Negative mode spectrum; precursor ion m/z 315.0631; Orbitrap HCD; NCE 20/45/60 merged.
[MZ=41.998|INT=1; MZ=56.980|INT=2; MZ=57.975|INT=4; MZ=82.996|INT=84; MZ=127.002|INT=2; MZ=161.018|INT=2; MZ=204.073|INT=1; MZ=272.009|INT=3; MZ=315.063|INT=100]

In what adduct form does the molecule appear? [M-H]-
Candidate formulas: C16H16N2OS2 (-0.1 ppm), C12H13FN2O7 (-1.0 ppm), C13H14F2N2O3S (+3.3 ppm); 35 CHNOPSFCl formulas within 5 ppm
Best-fit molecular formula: C16H16N2OS2
Formula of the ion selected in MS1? C16H15N2OS2-
Fragment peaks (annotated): 272.009 C13H8N2OS2-, 82.996 C4H3S-
Which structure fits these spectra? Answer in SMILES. c1cc2nc(NC(=O)c3cccs3)sc2cc1CCCC
What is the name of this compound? N-(6-butyl-1,3-benzothiazol-2-yl)-2-thiophenecarboxamide
